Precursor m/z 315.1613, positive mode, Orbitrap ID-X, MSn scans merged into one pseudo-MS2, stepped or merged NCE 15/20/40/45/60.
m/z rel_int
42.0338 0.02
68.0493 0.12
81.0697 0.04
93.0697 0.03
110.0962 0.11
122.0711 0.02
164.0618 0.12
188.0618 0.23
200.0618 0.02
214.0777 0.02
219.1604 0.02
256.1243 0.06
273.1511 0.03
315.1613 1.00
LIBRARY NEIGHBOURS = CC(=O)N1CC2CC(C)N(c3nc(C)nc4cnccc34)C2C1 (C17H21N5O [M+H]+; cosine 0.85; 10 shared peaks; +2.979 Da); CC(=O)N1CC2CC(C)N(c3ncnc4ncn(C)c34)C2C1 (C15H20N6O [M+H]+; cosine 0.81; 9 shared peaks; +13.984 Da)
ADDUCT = [M+H]+
FORMULA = C17H19FN4O
SMILES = CC(=O)N1CC2CC(C)N(c3ncnc4cc(F)ccc34)C2C1
